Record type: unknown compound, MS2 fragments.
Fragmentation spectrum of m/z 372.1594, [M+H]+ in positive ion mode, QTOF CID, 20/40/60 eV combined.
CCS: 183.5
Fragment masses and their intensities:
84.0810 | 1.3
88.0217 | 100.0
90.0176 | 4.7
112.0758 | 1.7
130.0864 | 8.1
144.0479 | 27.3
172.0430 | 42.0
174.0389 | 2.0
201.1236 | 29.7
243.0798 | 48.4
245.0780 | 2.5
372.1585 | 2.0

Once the [M+H]+ adduct is accounted for, M = 372.1594 - 1.0073 = 371.1521 Da.
Tolerance 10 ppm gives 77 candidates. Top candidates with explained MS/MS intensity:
C16H25N3O5S +1.7 ppm, 99%
C14H27F2N3O2S2 +2.3 ppm, 98%
C10H26N7O4PS +4.5 ppm, 99%
Parsimony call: C16H25N3O5S (+1.7 ppm, RDBE 6) beats C10H26N7O4PS, which covers the fragments equally but needs more heteroatom kinds.
Consistent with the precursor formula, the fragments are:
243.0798 C10H15N2O3S+, loss of C6H11NO2
201.1236 C9H17N2O3+, loss of C7H9NO2S
172.0430 C7H10NO2S+, loss of C9H16N2O3
144.0479 C6H10NOS+, loss of C10H16N2O4
130.0864 C6H12NO2+, loss of C10H14N2O3S
88.0217 C3H6NS+, loss of C13H20N2O5
Possible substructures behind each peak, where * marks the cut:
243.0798 *C(=O)CN(C)C(=O)C1CSCN1C(=O)CC
201.1236 *N(C)CC(=O)N1CCCC(C(=O)O)C1
172.0430 *C(=O)C1CSCN1C(=O)CC
144.0479 *C1CSCN1C(=O)CC
Taken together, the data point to CCC(=O)N1CSCC1C(=O)N(C)CC(=O)N1CCCC(C(=O)O)C1 (C16H25N3O5S).
